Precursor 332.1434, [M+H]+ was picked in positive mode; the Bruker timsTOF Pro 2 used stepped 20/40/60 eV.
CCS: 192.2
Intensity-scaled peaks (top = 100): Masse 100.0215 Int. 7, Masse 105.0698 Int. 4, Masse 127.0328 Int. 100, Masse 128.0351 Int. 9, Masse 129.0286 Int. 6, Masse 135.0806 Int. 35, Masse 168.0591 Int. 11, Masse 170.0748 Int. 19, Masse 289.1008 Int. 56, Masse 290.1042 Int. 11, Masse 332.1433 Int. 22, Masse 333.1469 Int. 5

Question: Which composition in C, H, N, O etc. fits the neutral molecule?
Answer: C17H21N3O2S
Question: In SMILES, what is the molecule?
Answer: COc1cc(CC(=O)Nc2nc3c(s2)CN(C)CC3)ccc1C
